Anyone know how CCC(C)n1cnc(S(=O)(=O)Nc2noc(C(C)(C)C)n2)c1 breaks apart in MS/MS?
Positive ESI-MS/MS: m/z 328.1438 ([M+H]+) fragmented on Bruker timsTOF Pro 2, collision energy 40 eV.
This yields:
#MZ,Relative
187.0545,31
142.0981,13
132.9877,5
130.9918,100
114.9965,12
114.0911,5
113.0840,7
105.0339,5
98.0605,5
96.0815,5
87.0016,7
84.0806,7
CCS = 182.5
